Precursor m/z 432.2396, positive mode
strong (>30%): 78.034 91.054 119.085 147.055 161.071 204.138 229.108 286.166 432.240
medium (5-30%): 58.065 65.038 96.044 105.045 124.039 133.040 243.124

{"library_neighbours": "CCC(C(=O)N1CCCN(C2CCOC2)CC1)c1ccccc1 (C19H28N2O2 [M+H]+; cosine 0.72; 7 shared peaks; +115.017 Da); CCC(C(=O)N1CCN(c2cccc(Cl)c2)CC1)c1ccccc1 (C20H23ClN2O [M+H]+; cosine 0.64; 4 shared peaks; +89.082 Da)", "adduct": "[M+H]+", "formula": "C25H29N5O2", "groups": "amide, benzene ring, pyridine", "smiles": "CCC(C(=O)N1CCCN(c2ncccc2-c2nc(C3CC3)no2)CC1)c1ccccc1", "name": "1-{4-[3-(3-CYCLOPROPYL-1,2,4-OXADIAZOL-5-YL)PYRIDIN-2-YL]-1,4-DIAZEPAN-1-YL}-2-PHENYLBUTAN-1-ONE", "instrument": "Orbitrap ID-X, MSn scans merged into one pseudo-MS2", "collision_energy": "stepped or merged NCE 20/30/40/60"}
